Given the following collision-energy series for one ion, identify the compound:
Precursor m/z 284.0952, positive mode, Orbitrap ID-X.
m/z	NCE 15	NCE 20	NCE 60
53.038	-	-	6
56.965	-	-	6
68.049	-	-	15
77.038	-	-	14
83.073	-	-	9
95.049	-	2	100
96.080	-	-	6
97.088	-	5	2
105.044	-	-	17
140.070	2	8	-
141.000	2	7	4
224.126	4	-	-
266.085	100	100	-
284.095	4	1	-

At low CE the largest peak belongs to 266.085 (C13H16NO3S+); by high CE, 95.049 (C6H7O+) is largest.
What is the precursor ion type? [M+H]+. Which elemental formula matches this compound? C13H17NO4S. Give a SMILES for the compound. O=S(=O)(c1ccccc1)N1CCCC(CC(=O)O)C1. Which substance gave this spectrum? [1-(Phenylsulfonyl)piperidin-3-yl]acetic acid.
